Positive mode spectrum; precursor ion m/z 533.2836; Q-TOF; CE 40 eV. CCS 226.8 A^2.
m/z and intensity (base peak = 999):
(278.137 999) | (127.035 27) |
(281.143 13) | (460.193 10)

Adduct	[2M+Na]+
Formula	C13H21NO4
Fragments	278.137 C13H21NNaO4+
